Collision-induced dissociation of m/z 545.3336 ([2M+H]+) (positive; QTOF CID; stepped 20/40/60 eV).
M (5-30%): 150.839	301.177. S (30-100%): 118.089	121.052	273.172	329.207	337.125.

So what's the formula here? C15H20N4O. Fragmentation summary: 273.172 C15H21N4O+. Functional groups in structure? amide, piperidine, pyrazole. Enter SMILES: Cc1c[nH]cc1C(=O)N1CCCCC1c1ccnn1C.
